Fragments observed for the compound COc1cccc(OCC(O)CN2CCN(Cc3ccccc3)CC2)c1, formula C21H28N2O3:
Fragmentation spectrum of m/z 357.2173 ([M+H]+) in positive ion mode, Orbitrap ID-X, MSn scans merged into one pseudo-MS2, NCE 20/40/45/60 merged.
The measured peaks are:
large (>30%): 65.038 [C5H5+], 91.054 [C7H7+], 357.217 [C21H29N2O3+]. medium (5-30%): 56.049 [C3H6N+], 70.065 [C4H8N+], 99.091 [C5H11N2+], 189.138 [C12H17N2+], 233.165 [C14H21N2O+].
